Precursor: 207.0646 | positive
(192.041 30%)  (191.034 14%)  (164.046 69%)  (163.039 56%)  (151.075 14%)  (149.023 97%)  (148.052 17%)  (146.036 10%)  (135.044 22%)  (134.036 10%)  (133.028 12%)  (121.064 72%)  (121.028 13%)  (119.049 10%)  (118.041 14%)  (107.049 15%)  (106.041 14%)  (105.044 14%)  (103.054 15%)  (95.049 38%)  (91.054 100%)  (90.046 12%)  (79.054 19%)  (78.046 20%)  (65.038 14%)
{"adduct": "[M+H]+", "formula": "C11H10O4", "rdbe": "7", "class": "Coumarins and derivatives", "np_class": "Shikimates and Phenylpropanoids > Coumarins", "smiles": "COc1cc(OC)c2ccc(=O)oc2c1", "name": "citropten", "main_family": "Rutaceae", "instrument": "Orbitrap ID-X", "collision_energy": "60% (normalized)"}
